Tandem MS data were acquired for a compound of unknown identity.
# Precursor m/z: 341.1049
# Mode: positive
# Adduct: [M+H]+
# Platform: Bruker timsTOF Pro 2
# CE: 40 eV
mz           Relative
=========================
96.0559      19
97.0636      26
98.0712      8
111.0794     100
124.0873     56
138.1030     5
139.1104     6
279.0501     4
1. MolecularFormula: C15H15F3N4S
2. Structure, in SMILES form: C(CC)n1c(C)nnc1CSc1ccc(C#N)c(C(F)(F)F)c1
